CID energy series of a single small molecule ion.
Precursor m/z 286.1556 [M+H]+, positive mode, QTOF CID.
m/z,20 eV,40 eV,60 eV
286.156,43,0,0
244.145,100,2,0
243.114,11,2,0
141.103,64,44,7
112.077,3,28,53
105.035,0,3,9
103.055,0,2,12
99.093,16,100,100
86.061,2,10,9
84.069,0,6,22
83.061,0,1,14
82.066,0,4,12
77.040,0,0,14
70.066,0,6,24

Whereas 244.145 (C14H18N3O+) is the most intense fragment under gentle conditions, 99.093 (C5H11N2+) prevails under harsh ones.
Deduce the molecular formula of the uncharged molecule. C16H19N3O2
Best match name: 1-{4-[(5-phenyl-1,2-oxazol-3-yl)methyl]piperazin-1-yl}ethan-1-one
SMILES: CC(=O)N1CCN(Cc2cc(-c3ccccc3)on2)CC1
